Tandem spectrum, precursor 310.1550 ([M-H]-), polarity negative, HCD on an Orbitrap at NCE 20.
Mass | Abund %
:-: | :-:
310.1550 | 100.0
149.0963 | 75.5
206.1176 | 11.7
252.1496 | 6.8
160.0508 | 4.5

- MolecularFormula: C18H21N3O2
- Tentative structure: CC(C)(C)c1ccccc1OCC(=O)NN=Cc1ccncc1
